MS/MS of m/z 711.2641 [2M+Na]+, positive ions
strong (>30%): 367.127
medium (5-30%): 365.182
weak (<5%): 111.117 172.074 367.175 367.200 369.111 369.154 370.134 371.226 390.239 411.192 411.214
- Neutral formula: C18H20N2O5
- Which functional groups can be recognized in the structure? amide; methoxy; benzene ring; pyridine
- SMILES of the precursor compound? N(C(=O)C1COCCO1)c1ccc(Oc2ccc(C)cc2OC)nc1
- Which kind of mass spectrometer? Bruker timsTOF Pro 2
- CE: 40 eV
- CCS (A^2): 270.6
